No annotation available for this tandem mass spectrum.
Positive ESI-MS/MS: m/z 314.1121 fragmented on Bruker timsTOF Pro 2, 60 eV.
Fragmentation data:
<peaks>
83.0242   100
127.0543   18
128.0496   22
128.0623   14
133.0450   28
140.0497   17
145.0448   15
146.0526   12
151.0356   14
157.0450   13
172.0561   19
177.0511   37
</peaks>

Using [M+H]+, the arithmetic 314.1121 - 1.0073 gives 313.1048 Da for M.
Mass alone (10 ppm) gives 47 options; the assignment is C14H14F3N3O2, error +3.2 ppm, RDBE 8.
Assigned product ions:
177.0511 C11H7F2+, loss of C3H8FN3O2
140.0497 C10H6N+, loss of C4H9F3N2O2
133.0450 C9H6F+, loss of C5H9F2N3O2
127.0543 C10H7+, loss of C4H8F3N3O2
83.0242 C3H3N2O+, loss of C11H12F3NO
Annotated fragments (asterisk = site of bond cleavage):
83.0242 *c1nnc(C)o1
Correct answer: Cc1nnc(N2CC(O)CC2c2ccccc2C(F)(F)F)o1 with formula C14H14F3N3O2
